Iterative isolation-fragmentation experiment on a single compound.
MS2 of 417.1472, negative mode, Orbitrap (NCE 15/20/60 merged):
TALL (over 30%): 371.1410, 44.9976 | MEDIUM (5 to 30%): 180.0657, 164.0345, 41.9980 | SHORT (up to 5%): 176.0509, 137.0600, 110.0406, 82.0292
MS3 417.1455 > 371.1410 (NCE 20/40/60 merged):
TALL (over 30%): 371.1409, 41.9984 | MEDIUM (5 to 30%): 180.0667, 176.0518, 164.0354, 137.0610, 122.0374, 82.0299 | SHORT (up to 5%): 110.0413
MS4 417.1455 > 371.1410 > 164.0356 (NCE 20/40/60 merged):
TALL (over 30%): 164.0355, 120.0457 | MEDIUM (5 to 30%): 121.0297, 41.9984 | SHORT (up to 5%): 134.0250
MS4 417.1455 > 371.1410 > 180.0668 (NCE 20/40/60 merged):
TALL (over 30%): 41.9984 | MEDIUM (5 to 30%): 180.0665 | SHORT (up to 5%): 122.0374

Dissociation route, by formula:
C21H22FN2O6- -(CH2O2)-> C20H20FN2O4- -(C12H14FNO)-> C8H6NO3-
C21H22FN2O6- -(CH2O2)-> C20H20FN2O4- -(C11H10FNO)-> C9H10NO3-
PRECURSOR_TYPE:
[M+HCOO]-
Give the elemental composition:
C20H21FN2O4
Enter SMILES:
COc1cc(OC)cc(C(=O)NCC2CC(=O)N(c3ccc(F)cc3)C2)c1
